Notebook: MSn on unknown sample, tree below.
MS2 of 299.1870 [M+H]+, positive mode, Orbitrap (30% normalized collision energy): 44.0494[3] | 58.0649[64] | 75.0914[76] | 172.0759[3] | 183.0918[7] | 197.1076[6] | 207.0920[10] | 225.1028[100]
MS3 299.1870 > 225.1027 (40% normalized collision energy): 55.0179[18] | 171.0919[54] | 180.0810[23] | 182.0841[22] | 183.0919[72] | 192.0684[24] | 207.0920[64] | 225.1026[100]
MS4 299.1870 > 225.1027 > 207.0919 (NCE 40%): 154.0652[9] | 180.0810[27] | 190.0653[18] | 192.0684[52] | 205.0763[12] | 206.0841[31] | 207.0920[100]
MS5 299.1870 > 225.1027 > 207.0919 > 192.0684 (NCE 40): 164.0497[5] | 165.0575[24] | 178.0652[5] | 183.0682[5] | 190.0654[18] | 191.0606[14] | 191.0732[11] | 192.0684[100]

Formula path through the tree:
C17H23N4O+ -(C3H10N2)-> C14H13N2O+ -(H2O)-> C14H11N2+ -(CH3)-> C13H8N2+
formula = C17H22N4O
smiles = C=CC(=O)Nc1cccc(-c2c[nH]cc2CN(C)CCN)c1
